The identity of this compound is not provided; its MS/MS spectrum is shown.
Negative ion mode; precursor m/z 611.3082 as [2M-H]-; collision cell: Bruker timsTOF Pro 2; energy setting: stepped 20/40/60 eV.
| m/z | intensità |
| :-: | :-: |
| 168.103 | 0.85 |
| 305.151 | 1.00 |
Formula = C16H22N2O4
Smiles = Cc1noc(C)c1CC(=O)N1C(C(=O)O)CC2CCCCC21
Name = 1-[2-(3,5-dimethyl-1,2-oxazol-4-yl)acetyl]-octahydro-1H-indole-2-carboxylic acid
